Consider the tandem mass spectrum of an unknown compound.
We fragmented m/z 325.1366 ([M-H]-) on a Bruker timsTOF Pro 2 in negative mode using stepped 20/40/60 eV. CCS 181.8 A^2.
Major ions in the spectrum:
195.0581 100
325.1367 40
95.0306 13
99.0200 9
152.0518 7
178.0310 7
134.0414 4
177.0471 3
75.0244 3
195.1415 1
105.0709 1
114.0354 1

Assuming [M-H]-, subtracting the adduct gives 325.1366 + 1.0073 = 326.1439 Da for the neutral.
Elemental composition C19H19FN2O2 (+2.5 ppm, RDBE 11), picked from 45 formulas within 10 ppm.
So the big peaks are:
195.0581 C9H8FN2O2-, loss of C10H10
178.0310 C9H5FNO2-, loss of C10H13N
152.0518 C8H7FNO-, loss of C11H11NO
134.0414 C8H5FN-, loss of C11H13NO2
99.0200 C3H3N2O2-, loss of C16H15F
95.0306 C6H4F-, loss of C13H14N2O2
Structural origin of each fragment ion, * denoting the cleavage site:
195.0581 *NC(=O)CNC(=O)c1cccc(F)c1
178.0310 *C(=O)CNC(=O)c1cccc(F)c1
152.0518 *CNC(=O)c1cccc(F)c1
99.0200 *NC(=O)CNC(*)=O
Structure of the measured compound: 2-[(3-fluorophenyl)formamido]-N-(2-methyl-2,3-dihydro-1H-inden-2-yl)acetamide, C19H19FN2O2, CC1(NC(=O)CNC(=O)c2cccc(F)c2)Cc2ccccc2C1.
